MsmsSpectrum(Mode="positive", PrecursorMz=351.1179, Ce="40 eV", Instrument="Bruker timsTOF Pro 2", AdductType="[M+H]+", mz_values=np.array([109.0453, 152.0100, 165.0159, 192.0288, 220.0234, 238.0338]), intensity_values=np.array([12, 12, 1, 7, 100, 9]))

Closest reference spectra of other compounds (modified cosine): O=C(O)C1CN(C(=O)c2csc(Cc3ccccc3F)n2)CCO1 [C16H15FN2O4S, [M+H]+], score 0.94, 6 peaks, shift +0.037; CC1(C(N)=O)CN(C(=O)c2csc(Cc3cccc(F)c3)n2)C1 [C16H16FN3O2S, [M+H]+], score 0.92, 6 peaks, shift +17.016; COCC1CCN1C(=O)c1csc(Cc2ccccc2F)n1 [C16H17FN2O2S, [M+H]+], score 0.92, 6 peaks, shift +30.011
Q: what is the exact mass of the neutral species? 350.1100
Determine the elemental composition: C17H19FN2O3S
Assigned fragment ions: 220.0234 C11H7FNOS+; 192.0288 C10H7FNS+; 109.0453 C7H6F+
Structural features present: amide; methoxy; benzene ring; pyrrolidine; thiazole; aryl fluoride
Structure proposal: COC1CN(C(=O)c2csc(Cc3ccc(F)cc3)n2)CC1OC
